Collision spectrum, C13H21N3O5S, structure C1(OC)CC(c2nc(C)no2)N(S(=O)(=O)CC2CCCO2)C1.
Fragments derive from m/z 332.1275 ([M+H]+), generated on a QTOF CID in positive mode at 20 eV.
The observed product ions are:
**tall (over 30%)** 248.0959
**medium (5 to 30%)** 83.0497	102.0923	149.0274	184.1341	216.0697	250.0941	332.1278
**short (up to 5%)** 85.0650	100.0768
